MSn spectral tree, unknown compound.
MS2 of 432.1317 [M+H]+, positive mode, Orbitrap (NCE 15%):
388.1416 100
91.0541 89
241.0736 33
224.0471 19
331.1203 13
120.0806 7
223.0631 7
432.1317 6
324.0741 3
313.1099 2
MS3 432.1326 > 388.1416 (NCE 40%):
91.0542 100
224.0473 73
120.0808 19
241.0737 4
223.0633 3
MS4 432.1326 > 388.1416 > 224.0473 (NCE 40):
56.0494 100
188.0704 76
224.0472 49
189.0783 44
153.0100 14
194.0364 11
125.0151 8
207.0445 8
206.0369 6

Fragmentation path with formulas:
C21H23ClN3O5+ -(CO2)-> C20H23ClN3O3+ -(C9H12N2O)-> C11H11ClNO2+
Formula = C21H22ClN3O5
Smiles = O=C(CNC(=O)OCc1ccccc1)NCCN1Cc2cc(Cl)ccc2OCC1=O
